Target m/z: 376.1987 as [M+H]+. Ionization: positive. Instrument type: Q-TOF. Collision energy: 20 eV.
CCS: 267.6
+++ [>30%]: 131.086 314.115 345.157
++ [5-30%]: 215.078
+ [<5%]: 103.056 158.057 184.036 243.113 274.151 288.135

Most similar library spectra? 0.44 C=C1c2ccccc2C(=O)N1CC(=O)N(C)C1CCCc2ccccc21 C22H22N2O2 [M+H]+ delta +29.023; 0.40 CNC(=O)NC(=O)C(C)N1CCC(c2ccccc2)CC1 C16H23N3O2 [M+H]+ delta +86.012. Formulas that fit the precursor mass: C18H25N5O4 (+2.1 ppm), C10H30ClN9O2S (-4.7 ppm), C18H26ClN7 (-6.4 ppm); 57 CHNOPSFCl formulas within 10 ppm. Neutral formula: C18H25N5O4. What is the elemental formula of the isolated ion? C18H26N5O4+. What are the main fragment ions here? 345.157 C17H21N4O4+, 314.115 C16H16N3O4+, 215.078 C7H11N4O4+, 131.086 C10H11+. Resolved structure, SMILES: CNC(=O)NC(=O)CN(CC(=O)NC(=O)NC)CC1(c2ccccc2)CC1. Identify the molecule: 3-methyl-1-[2-({2-[(methylcarbamoyl)amino]-2-oxoethyl}[(1-phenylcyclopropyl)methyl]amino)acetyl]urea.
